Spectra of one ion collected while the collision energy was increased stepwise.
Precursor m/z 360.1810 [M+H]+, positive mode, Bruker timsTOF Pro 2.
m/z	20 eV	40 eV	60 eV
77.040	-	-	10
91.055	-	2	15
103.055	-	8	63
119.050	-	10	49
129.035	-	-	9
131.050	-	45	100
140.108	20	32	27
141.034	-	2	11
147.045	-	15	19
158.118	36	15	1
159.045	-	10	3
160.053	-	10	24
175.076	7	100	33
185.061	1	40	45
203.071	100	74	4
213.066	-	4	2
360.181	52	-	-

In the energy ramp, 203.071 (C12H11O3+) starts as the base peak and 131.050 (C9H7O+) ends as it.
- Assign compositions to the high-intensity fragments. 203.071 C12H11O3+, 185.061 C12H9O2+, 175.076 C11H11O2+, 160.053 C10H8O2+, 159.045 C10H7O2+, 158.118 C8H16NO2+, 147.045 C9H7O2+, 141.034 C10H5O+
- What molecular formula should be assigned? C20H25NO5
- Assigned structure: O=C(O)CCC1CCCCN1C(=O)C1CC1c1ccc2c(c1)OCCO2
- Proper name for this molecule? 3-{1-[2-(2,3-dihydro-1,4-benzodioxin-6-yl)cyclopropanecarbonyl]piperidin-2-yl}propanoic acid
